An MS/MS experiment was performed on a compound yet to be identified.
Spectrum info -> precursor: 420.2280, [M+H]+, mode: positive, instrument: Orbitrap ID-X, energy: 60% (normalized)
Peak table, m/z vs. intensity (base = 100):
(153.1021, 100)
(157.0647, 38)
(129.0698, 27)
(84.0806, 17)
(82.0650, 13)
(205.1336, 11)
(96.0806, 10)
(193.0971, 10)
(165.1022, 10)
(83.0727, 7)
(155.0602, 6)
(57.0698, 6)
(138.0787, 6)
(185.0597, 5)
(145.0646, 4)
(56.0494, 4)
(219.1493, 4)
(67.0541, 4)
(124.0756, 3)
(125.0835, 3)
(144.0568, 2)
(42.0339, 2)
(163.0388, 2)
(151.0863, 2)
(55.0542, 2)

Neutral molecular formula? C25H29N3O3. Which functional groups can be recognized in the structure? amide, benzene ring, piperidine. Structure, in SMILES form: CC(C)(C)c1ccc(=O)n(C2CCN(C(=O)COc3ccc4ccccc4c3)CC2)n1.
